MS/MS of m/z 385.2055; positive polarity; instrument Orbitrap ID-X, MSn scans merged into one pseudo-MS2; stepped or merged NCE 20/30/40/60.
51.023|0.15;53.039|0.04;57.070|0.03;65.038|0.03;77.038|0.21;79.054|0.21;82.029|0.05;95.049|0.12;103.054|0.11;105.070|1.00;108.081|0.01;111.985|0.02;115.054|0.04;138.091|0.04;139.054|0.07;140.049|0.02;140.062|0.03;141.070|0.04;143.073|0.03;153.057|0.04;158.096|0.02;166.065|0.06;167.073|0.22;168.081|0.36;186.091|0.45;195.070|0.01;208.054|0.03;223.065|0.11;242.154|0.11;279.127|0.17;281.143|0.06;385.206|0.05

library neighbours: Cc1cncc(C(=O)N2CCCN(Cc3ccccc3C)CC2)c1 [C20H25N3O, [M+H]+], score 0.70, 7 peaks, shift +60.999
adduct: [M+H]+
neutral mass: 384.1984
formula: C21H28N4OS
precursor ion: C21H29N4OS+
rdbe: 10
smiles: Cc1ccc(CN(Cc2cc(=O)n3nc(C(C)C)sc3n2)CC(C)C)cc1
